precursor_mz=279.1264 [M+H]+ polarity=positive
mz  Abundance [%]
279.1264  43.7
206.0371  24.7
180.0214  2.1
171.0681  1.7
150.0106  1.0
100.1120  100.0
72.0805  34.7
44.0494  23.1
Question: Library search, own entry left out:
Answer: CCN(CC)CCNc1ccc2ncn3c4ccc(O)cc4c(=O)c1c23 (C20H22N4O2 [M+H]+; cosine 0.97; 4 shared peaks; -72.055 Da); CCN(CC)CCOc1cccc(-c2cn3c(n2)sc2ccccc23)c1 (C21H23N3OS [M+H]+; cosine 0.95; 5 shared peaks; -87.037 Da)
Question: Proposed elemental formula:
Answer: C15H19ClN2O
Question: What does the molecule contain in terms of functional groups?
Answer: tertiary amine, benzene ring, pyridine, aryl chloride
Question: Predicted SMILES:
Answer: CCN(CC)CCOc1ccc(Cl)c2cccnc12
Question: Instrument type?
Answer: Orbitrap ID-X
Question: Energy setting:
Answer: stepped or merged NCE 15/20/30/60
